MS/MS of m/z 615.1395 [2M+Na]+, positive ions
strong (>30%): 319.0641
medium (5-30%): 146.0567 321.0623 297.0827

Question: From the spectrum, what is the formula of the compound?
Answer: C12H13FN4O2S
Question: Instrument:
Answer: Bruker timsTOF Pro 2
Question: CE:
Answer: stepped 20/40/60 eV
Question: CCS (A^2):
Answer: 231.7
